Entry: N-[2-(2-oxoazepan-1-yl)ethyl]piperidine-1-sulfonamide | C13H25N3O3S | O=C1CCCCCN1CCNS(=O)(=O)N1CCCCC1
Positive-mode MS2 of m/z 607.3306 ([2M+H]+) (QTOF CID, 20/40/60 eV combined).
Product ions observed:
86.0974 (6), 139.1242 (19), 140.1080 (34), 219.0791 (4), 304.1687 (100)
